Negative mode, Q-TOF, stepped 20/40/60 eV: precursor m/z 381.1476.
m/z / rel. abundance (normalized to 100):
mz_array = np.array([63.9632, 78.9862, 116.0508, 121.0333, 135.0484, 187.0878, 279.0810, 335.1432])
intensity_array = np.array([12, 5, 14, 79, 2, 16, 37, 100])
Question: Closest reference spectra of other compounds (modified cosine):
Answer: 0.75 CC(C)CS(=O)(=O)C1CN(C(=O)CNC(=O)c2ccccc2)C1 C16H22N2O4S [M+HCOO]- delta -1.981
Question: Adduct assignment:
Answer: [M+HCOO]-
Question: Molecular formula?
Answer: C17H24N2O3S
Question: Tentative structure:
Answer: CC(C)(C)S(=O)(=O)CCNC(=O)CCn1ccc2ccccc21
